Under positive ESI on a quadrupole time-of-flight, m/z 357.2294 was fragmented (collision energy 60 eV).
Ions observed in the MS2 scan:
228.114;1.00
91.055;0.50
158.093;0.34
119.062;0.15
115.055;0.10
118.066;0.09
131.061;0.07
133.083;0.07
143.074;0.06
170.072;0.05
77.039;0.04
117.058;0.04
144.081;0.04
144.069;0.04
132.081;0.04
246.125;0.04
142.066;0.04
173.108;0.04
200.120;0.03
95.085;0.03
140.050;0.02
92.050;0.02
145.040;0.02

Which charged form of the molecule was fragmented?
[M+H]+
Anyone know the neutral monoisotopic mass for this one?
356.2212
Determine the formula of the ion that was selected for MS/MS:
C20H29N4O2+
Any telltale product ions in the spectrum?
91.055 = benzyl/tropylium; 77.039 = phenyl
Best-fit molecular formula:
C20H28N4O2
Record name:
N-(2,2-dimethyloxan-4-yl)-5-methyl-1-[2-(propan-2-yl)phenyl]-1H-1,2,4-triazole-3-carboxamide
Can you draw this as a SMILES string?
Cc1nc(C(=O)NC2CCOC(C)(C)C2)nn1-c1ccccc1C(C)C
